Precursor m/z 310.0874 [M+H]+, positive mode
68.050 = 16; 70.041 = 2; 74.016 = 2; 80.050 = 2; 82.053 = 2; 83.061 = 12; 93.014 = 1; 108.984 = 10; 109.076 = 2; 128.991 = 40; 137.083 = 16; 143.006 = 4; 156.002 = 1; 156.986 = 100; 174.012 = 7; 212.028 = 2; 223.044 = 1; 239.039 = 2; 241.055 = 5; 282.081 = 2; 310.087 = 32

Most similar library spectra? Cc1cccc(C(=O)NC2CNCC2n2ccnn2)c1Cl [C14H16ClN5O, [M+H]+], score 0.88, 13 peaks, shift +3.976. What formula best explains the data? C13H13ClFN5O. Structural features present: amide; secondary amine; benzene ring; pyrrolidine; aryl fluoride; aryl chloride. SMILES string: C1NCC(NC(=O)c2ccc(F)cc2Cl)C1n1ccnn1. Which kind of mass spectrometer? Bruker timsTOF Pro 2. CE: stepped 20/40/60 eV. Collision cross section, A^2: 167.0.
